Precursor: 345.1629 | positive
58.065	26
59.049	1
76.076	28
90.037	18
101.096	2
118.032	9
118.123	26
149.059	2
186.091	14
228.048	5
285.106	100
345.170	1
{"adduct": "[M+H]+", "formula": "C19H24N2O2S", "fragments": "285.106 C16H17N2OS+, 228.048 C13H10NOS+, 186.091 C12H12NO+, 118.123 C6H16NO+, 118.032 C4H8NOS+, 90.037 C3H8NS+, 76.076 C3H10NO+, 58.065 C3H8N+", "rdbe": "9", "smiles": "CC(C)OCCCNC(=S)Nc1ccc(Oc2ccccc2)cc1", "instrument": "Orbitrap ID-X", "collision_energy": "30% (normalized)"}
